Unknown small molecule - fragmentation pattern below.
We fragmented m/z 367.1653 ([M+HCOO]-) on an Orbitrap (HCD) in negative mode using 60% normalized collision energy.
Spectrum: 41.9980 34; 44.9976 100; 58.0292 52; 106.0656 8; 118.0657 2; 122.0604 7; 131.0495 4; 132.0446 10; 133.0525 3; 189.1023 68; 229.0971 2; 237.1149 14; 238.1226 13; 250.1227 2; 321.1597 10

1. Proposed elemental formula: C20H22N2O2
2. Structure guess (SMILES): C(C(=O)NC1CC1)c1ccc(NC(=O)CCc2ccccc2)cc1
